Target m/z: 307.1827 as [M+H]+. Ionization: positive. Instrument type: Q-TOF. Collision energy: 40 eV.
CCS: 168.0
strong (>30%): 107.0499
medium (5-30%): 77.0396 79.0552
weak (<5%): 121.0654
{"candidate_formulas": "C14H24F2N2O3 (-0.2 ppm), C19H27ClO (+1.2 ppm), C9H22N8O4 (-3.2 ppm), C17H23FN2O2 (+3.5 ppm), C16H31ClOS (-9.8 ppm); 21 CHNOPSFCl formulas within 10 ppm", "formula": "C17H23FN2O2", "rdbe": "7", "smiles": "NC(=O)C1CC(F)CN1Cc1ccccc1OC1CCCC1"}
